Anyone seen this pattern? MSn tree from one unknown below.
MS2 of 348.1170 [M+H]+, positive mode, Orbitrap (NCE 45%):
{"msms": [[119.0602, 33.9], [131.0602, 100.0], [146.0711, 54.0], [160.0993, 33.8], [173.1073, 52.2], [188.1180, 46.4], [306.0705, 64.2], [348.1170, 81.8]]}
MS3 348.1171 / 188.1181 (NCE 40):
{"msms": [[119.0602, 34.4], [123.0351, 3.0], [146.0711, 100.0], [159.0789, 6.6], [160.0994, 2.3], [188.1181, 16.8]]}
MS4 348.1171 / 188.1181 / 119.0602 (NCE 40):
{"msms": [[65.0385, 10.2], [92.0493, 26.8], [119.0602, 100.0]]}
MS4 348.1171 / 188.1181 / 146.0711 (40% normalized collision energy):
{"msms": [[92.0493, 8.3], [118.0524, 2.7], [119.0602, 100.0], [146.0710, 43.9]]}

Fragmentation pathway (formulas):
C17H19FN3O2S+, minus C6H5FO2S gives C11H14N3+, minus C4H7N gives C7H7N2+
C17H19FN3O2S+, minus C6H5FO2S gives C11H14N3+, minus C3H6 gives C8H8N3+
Question: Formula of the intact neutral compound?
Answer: C17H18FN3O2S
Question: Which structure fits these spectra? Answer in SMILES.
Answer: CCCn1cnc2cc(CNS(=O)(=O)c3ccc(F)cc3)ccc21
Question: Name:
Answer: 4-FLUORO-N-[(1-PROPYL-1H-1,3-BENZODIAZOL-5-YL)METHYL]BENZENE-1-SULFONAMIDE
